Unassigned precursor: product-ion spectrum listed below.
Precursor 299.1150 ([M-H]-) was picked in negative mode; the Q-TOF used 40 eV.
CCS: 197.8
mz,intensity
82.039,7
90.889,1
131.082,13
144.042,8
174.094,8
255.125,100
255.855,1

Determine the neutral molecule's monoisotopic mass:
300.1222
What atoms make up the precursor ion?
C15H15N4O3-
Annotate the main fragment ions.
255.125 C14H15N4O-, 174.094 C11H12NO-
Peak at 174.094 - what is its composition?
C11H12NO-
What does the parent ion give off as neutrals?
CO2 (carbon dioxide) to 255.125
Molecular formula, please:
C15H16N4O3
Sum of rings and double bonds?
10
Functional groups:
carboxylic acid, amide, benzene ring
Propose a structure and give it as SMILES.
Cc1cc(C(=O)O)ccc1C(=O)N1CCCn2nncc2C1
